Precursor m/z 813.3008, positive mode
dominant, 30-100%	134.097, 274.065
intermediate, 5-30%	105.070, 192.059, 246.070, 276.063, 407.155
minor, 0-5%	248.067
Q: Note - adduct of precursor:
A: [2M+H]+
Q: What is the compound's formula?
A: C22H22N4O2S
Q: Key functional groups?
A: amide; lactam; benzene ring
Q: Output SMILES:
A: O=C(Nc1nnc(Cc2ccccc2)s1)C1CC(=O)N(CCc2ccccc2)C1
Q: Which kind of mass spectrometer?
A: Bruker timsTOF Pro 2
Q: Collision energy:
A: 60 eV
Q: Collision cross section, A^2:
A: 271.3
